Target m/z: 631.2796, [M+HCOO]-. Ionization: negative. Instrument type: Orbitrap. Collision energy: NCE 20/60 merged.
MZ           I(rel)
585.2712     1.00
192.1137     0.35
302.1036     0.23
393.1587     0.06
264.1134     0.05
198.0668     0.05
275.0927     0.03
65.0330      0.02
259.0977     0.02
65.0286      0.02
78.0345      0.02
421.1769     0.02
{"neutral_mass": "586.2805", "formula": "C34H34N8O2", "smiles": "Cc1ccc(NC(=O)c2ccc(CN(CCN(C)C)C(=O)c3cccnc3)cc2)cc1Nc1nccc(-c2cccnc2)n1", "name": "PDGFRalpha kinase inhibitor 1"}
